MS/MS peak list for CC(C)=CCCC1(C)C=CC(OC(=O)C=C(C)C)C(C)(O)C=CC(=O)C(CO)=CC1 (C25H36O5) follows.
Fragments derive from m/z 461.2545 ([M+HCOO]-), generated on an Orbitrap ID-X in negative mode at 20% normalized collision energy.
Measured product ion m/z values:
44.9978; 1.00 | 99.0449; 0.07 | 197.0810; 0.03 | 315.1945; 0.02
